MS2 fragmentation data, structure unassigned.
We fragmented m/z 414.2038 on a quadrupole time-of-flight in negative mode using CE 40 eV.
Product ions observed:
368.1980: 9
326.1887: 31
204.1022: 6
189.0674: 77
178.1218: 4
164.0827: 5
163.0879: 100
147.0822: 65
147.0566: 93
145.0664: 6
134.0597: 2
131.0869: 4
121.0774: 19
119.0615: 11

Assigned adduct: [M+HCOO]-. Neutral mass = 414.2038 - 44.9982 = 369.2056 Da.
45 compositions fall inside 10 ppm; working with C21H27N3O3 (+1.0 ppm; RDBE 10).
Proposed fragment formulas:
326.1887 C19H24N3O2-, loss of C3H4O3
189.0674 C10H9N2O2-, loss of C12H19NO3
163.0879 C9H11N2O-, loss of C13H17NO4
147.0822 C10H11O-, loss of C12H17N3O4
147.0566 C8H7N2O-, loss of C14H21NO4
121.0774 C7H9N2-, loss of C15H19NO5
119.0615 C7H7N2-, loss of C15H21NO5
Assigned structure CC(=O)Nc1cccc(CNC(=O)NCC(CO)Cc2ccc(C)cc2)c1; molecular formula C21H27N3O3.
